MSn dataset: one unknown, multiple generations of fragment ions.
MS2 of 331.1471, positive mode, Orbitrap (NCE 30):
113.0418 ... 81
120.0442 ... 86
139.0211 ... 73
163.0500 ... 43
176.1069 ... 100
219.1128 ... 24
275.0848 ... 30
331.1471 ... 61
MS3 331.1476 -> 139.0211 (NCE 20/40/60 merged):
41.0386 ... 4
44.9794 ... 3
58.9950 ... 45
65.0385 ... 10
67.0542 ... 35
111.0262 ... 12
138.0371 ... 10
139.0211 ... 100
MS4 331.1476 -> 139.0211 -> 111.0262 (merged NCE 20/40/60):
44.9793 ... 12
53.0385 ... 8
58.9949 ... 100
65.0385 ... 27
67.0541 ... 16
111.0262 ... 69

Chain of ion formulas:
C18H23N2O2S+ -(C11H16N2O)-> C7H7OS+ -(CO)-> C6H7S+
What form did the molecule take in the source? [M+H]+
Empirical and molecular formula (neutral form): C18H22N2O2S
Deduced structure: Cc1scc(C(=O)NN=Cc2ccc(OCC(C)C)cc2)c1C
